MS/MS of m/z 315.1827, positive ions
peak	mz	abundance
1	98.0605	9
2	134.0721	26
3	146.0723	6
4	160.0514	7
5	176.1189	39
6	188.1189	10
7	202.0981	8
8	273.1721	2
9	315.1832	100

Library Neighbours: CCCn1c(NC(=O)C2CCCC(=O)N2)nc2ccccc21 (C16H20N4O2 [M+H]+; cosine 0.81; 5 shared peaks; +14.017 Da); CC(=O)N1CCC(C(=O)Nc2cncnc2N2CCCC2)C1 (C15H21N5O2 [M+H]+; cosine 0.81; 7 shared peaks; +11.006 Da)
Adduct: [M+H]+
Formula: C17H22N4O2
Fragments: 202.0981 C11H12N3O+; 188.1189 C11H14N3+; 176.1189 C10H14N3+; 160.0514 C8H6N3O+; 146.0723 C8H8N3+; 134.0721 C7H8N3+; 98.0605 C5H8NO+
Smiles: CCCn1c(NC(=O)C2CCN(C(C)=O)C2)nc2ccccc21
Instrument: Bruker timsTOF Pro 2
Collision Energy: stepped 20/40/60 eV
Ccs: 171.9
